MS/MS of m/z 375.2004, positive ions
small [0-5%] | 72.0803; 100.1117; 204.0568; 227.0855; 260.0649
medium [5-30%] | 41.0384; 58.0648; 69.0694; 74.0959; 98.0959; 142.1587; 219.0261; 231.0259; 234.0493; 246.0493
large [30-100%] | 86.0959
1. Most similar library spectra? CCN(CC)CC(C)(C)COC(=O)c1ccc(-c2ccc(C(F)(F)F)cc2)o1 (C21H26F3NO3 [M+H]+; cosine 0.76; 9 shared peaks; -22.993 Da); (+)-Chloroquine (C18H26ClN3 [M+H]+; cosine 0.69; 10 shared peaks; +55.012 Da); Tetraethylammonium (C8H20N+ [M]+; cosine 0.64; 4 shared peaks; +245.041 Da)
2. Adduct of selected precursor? [M+H]+
3. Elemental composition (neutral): C20H27FN4S
4. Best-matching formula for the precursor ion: C20H28FN4S+
5. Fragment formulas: 234.0493 C11H9FN3S+, 86.0959 C5H12N+, 69.0694 C5H9+
6. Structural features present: tertiary amine; nitrile; thioether; benzene ring; pyridine; aryl fluoride
7. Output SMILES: CCN(CC)CCCC(C)Nc1c(C#N)c(SC)nc2ccc(F)cc12
8. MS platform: Orbitrap ID-X
9. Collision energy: NCE 60%
